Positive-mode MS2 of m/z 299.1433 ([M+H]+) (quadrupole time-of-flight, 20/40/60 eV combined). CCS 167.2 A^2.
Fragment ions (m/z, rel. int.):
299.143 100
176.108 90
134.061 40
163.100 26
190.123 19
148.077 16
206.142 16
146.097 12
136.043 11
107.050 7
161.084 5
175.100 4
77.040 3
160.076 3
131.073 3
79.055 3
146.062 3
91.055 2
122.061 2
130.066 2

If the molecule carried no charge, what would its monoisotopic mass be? 298.1351. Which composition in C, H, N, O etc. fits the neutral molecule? C14H22N2O3S. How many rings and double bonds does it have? 5. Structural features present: aniline nitrogen; sulfonamide; benzene ring. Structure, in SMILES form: CCS(=O)(=O)NCCN1CC(C)Oc2ccc(C)cc21.
